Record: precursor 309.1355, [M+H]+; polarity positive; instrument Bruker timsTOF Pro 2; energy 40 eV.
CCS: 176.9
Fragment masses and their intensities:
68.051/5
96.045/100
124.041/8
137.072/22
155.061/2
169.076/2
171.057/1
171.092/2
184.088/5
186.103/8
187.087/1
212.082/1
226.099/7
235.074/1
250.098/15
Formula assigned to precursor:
C17H17N4O2+
Give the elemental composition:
C17H16N4O2
Suggested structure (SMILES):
Cc1nc(C)c(C(=O)N(C)c2ccc(-c3ccccc3)nn2)o1
